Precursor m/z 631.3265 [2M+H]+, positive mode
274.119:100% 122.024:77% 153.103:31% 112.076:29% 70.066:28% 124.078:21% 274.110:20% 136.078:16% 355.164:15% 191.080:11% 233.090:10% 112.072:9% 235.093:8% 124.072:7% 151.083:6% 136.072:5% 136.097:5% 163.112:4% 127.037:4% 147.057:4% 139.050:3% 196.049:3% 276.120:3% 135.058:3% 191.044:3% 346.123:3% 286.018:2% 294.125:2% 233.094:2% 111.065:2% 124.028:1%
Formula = C17H21N3O3
Smiles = Cc1cc(C2CCCN2C(=O)c2ccc(OC(C)C)nc2)on1
Name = 5-[2-(3-methyl-1,2-oxazol-5-yl)pyrrolidine-1-carbonyl]-2-(propan-2-yloxy)pyridine
Instrument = Bruker timsTOF Pro 2
Collision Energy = 60 eV
Ccs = 245.4
